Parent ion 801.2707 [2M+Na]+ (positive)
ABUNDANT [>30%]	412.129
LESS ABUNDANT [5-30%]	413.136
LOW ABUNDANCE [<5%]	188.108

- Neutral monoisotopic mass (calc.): 389.1409
- Composition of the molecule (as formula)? C19H23N3O4S
- Structure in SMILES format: COc1cc(CNS(=O)(=O)C2CCCN(C(=O)c3ccccc3)C2)ccn1
- Molecule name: 1-benzoyl-N-[(2-methoxypyridin-4-yl)methyl]piperidine-3-sulfonamide
- Instrument: Bruker timsTOF Pro 2
- Energy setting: 20/40/60 eV combined
- CCS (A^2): 267.9
